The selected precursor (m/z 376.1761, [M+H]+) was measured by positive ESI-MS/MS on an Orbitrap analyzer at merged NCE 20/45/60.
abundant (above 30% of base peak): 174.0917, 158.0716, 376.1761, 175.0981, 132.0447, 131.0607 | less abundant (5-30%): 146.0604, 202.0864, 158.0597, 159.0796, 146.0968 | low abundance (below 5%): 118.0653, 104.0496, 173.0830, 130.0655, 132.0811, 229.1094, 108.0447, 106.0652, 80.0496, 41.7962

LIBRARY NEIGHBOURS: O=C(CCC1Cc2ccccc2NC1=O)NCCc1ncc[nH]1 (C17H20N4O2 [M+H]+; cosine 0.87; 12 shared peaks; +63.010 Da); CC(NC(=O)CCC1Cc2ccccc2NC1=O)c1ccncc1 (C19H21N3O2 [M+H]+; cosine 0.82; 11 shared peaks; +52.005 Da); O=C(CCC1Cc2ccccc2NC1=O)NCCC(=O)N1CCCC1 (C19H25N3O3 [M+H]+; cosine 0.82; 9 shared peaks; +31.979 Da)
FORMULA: C21H21N5O2
FRAGMENTS: 175.0981 C9H11N4+, 174.0917 C11H12NO+, 158.0716 C9H8N3+
GROUPS: amide, lactam, benzene ring, pyridine, imidazole
SMILES: O=C(CCC1Cc2ccccc2NC1=O)NCc1ccc(-n2ccnc2)nc1
